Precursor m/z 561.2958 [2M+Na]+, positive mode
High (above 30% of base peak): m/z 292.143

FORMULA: C16H19N3O
RDBE: 9
INSTRUMENT: Bruker timsTOF Pro 2
COLLISION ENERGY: 20 eV
CCS: 252.3
